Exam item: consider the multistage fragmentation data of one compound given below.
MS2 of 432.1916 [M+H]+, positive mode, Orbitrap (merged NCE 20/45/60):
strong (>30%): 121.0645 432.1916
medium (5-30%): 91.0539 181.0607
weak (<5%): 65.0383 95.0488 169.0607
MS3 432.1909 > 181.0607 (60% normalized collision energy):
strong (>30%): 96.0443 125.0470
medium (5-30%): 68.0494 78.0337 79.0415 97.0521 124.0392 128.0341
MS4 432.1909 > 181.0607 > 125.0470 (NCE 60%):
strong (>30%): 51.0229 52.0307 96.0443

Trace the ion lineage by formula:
C25H26N3O4+ -(C17H17NO)-> C8H9N2O3+ -(C2H2NO)-> C6H7NO2+
- What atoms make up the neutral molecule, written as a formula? C25H25N3O4
- SMILES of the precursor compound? COc1cccc(COc2cn(C)c(C(=O)NCCc3c[nH]c4ccccc34)cc2=O)c1
